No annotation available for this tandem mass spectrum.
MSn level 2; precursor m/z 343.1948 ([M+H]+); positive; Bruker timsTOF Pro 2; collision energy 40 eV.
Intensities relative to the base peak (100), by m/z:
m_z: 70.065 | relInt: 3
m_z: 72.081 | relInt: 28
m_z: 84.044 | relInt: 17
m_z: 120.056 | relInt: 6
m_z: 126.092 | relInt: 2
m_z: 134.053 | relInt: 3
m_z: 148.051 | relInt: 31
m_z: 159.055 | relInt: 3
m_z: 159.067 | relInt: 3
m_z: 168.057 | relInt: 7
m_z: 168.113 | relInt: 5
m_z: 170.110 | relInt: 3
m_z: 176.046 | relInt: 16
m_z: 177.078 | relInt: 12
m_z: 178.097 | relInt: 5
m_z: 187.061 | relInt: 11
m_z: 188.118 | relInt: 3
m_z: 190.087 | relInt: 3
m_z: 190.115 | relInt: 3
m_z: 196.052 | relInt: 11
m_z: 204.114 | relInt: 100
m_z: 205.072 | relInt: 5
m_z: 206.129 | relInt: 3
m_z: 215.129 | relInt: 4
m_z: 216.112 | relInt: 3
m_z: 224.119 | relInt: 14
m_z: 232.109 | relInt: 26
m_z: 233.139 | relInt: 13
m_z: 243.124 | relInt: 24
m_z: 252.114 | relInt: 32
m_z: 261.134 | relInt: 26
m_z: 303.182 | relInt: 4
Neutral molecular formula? C16H24F2N4O2. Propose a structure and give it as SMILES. CC(C)Cn1cc(NC(=O)C2CC(=O)N(C(C)C)C2)c(C(F)F)n1.
